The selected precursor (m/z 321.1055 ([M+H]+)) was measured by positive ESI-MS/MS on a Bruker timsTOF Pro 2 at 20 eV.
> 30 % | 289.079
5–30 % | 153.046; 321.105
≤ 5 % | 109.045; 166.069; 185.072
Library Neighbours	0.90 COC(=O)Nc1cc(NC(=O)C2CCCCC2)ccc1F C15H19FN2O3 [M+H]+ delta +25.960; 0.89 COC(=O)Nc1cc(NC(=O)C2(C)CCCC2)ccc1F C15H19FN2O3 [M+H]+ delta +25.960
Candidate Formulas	C16H14F2N2O3 (+3.0 ppm), C20H17O2P (+5.0 ppm), C16H14F6 (-5.5 ppm), C15H16N2O6 (-8.2 ppm), C9H20O12 (+8.6 ppm); 71 CHNOPSFCl formulas within 10 ppm
Formula	C16H14F2N2O3
Fragments	289.079 C15H11F2N2O2+, 153.046 C7H6FN2O+
Smiles	COC(=O)Nc1cc(NC(=O)Cc2ccc(F)cc2)ccc1F
